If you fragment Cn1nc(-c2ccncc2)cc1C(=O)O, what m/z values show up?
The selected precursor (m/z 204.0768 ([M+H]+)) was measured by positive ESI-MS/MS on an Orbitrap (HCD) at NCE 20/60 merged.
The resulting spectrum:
204.0767/1000(C10H10N3O2+) 160.0868/83(C9H10N3+) 130.0651/95 119.0603/21 118.0525/24 117.0572/268 106.0650/27 105.0446/123 93.0572/23 90.0463/24
